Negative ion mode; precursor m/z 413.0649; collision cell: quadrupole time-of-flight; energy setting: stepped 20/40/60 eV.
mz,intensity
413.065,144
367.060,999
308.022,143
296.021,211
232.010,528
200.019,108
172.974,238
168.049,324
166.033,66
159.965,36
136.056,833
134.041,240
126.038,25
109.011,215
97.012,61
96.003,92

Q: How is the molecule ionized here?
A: [M+HCOO]-
Q: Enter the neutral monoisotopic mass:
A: 368.0665
Q: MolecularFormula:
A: C16H17FN2O3S2
Q: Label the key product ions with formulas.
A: 367.060 C16H16FN2O3S2-, 308.022 C14H11FNO2S2-, 232.010 C8H10NO3S2-, 172.974 C6H5O2S2-, 168.049 C8H10NOS-, 136.056 C8H7FN-, 134.041 C8H5FN-, 109.011 C6H5S-
Q: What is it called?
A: N-(2-{5-[(5-fluoro-2,3-dihydro-1H-indol-1-yl)sulfonyl]thiophen-2-yl}ethyl)acetamide
Q: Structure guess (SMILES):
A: O=S(=O)(c1ccc(CCNC(C)=O)s1)N1CCc2cc(F)ccc21
